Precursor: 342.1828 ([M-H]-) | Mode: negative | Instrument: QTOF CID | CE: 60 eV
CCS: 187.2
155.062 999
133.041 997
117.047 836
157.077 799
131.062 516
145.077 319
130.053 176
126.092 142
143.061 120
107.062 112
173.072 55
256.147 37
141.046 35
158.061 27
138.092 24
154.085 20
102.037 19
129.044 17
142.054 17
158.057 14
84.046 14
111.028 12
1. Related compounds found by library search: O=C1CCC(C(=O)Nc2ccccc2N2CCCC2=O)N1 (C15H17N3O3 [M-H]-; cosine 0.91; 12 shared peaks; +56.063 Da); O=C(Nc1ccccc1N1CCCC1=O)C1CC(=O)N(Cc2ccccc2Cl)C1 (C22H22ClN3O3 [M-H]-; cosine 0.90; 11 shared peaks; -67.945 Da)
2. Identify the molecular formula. C19H25N3O3
3. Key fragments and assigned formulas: 157.077 C10H9N2-; 155.062 C10H7N2-; 145.077 C9H9N2-; 143.061 C9H7N2-; 133.041 C7H5N2O-; 131.062 C8H7N2-; 126.092 C7H12NO-; 117.047 C7H5N2-
4. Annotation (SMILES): C1CCN(c2ccccc2NC(=O)C2CC(=O)N(CC(C)C)C2)C1=O
